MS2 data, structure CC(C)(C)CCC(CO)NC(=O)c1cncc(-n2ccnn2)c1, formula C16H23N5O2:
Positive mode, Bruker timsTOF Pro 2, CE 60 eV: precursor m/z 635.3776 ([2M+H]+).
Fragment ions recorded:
picco 117.0439 int. 12 [C7H5N2+]; picco 119.0612 int. 4 [C7H7N2+]; picco 121.0396 int. 3 [C6H5N2O+]; picco 144.1380 int. 3 [C8H18NO+]; picco 145.0405 int. 35 [C8H5N2O+]; picco 147.0564 int. 9 [C8H7N2O+]; picco 162.0662 int. 26; picco 163.0530 int. 3; picco 190.0735 int. 6 [C8H8N5O+]; picco 290.1860 int. 100;
picco 318.1924 int. 100 [C16H24N5O2+]
Collision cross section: 252.5
